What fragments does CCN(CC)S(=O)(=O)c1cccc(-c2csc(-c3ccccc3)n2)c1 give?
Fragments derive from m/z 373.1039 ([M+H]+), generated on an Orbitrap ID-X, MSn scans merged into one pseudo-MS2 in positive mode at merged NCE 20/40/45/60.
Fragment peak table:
- TALL (over 30%): 72.081	89.039	134.019	236.053	237.061	373.104
- MEDIUM (5 to 30%): 44.049	58.065	90.046	133.011	269.050
- SHORT (up to 5%): 108.003	121.011	203.073	204.081	253.056
